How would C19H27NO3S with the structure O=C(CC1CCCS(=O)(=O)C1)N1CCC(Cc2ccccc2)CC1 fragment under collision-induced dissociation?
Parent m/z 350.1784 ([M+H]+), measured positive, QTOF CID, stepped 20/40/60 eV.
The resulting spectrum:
|m/z|I(rel)|ion|
|:---|:---|:---|
|79.054|4|C6H7+|
|81.070|12|C6H9+|
|83.085|2|C6H11+|
|91.055|12|C7H7+|
|117.070|5|C9H9+|
|122.097|2|C8H12N+|
|131.086|3|C10H11+|
|147.048|28|C6H11O2S+|
|174.128|4|C12H16N+|
|175.043|15|C7H11O3S+|
|176.144|70|C12H18N+|
|214.159|9|C15H20N+|
|242.154|60|C16H20NO+|
|284.201|4|C19H26NO+|
|348.163|4||
|350.179|100|C19H28NO3S+|
Ion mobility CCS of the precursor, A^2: 188.8
